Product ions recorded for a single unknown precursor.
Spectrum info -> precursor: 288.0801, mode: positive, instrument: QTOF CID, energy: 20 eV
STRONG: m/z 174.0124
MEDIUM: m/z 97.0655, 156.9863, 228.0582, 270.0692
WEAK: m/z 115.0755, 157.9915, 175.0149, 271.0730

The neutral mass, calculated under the [M+H]+ assumption, is 288.0801 - 1.0073 = 287.0728 Da.
formula_candidates=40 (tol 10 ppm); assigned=C13H15ClFNO3; error=+1.3 ppm; rdbe=6
How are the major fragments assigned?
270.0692 C13H14ClFNO2+, loss of water (H2O)
228.0582 C11H12ClFNO+, loss of acetic acid (C2H4O2)
174.0124 C7H6ClFNO+, loss of C6H10O2
156.9863 C7H3ClFO+, loss of C6H13NO2
97.0655 C6H9O+, loss of C7H7ClFNO2
Fragments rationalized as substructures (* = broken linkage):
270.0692 *C(=O)CC(C)(CC)NC(=O)c1ccc(Cl)cc1F
228.0582 *C(C)(CC)NC(=O)c1ccc(Cl)cc1F
174.0124 *NC(=O)c1ccc(Cl)cc1F
156.9863 *C(=O)c1ccc(Cl)cc1F
We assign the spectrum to 3-[(4-chloro-2-fluorophenyl)formamido]-3-methylpentanoic acid, formula C13H15ClFNO3, SMILES CCC(C)(CC(=O)O)NC(=O)c1ccc(Cl)cc1F.
